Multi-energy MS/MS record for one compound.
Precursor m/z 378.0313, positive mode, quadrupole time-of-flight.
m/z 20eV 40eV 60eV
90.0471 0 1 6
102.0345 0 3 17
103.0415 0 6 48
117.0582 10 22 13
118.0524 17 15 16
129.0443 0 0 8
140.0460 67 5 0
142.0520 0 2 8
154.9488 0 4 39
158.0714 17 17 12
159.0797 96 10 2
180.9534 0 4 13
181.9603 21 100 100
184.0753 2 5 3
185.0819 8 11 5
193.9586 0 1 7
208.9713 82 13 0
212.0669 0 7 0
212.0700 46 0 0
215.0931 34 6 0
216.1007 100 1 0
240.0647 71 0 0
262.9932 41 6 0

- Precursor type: [M+H]+
- MS2 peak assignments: 154.9488 C6H4Br+; 140.0460 C5H6N3O2+
- Neutral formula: C13H12BrN7O2
- Which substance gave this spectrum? 2-(5-{[5-(4-bromophenyl)-2H-1,2,3,4-tetrazol-2-yl]methyl}-1,2,4-oxadiazol-3-yl)-N-methylacetamide
- Please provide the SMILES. CNC(=O)Cc1noc(Cn2nnc(-c3ccc(Br)cc3)n2)n1
